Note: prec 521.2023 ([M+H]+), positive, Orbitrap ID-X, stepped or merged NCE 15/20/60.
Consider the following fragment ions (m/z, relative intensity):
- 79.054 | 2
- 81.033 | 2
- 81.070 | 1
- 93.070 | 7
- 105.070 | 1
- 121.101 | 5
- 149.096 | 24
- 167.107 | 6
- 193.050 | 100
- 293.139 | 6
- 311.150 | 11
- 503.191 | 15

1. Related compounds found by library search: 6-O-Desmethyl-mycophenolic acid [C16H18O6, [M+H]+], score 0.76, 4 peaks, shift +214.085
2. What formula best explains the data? C26H32O11
3. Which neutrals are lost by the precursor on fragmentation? H2O (water) to 503.191
4. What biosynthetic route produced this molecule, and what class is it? Polyketides / Chromanes
5. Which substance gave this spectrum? cypellocarpin C
6. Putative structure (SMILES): Cc1cc(=O)c2c(O)cc(OC3OC(COC(=O)C4=CCC(C(C)(C)O)CC4)C(O)C(O)C3O)cc2o1
7. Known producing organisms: Eucalyptus cypellocarpa, Eucalyptus camaldulensis, Eucalyptus globulus
